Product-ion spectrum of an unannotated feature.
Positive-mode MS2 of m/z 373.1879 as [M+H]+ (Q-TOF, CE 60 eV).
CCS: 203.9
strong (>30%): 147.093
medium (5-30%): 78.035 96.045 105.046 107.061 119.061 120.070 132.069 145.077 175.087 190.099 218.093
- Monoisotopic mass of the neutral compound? 372.1798
- m/z 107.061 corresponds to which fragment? C6H7N2+
- Determine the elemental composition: C19H24N4O4
- DBE: 10
- Molecular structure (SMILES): CC(C)(C)OCc1cc(C(=O)NC2CCCN(c3cccnc3)C2=O)no1
